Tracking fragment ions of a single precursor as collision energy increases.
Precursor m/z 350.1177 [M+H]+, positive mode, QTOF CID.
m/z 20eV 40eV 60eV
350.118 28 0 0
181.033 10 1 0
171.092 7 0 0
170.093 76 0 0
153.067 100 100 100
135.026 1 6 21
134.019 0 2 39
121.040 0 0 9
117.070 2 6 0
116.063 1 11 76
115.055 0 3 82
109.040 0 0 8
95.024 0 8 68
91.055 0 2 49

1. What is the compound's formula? C16H19N3O4S
2. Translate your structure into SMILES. COCCn1ccc(C(=O)NC2CCS(=O)(=O)c3ccccc32)n1
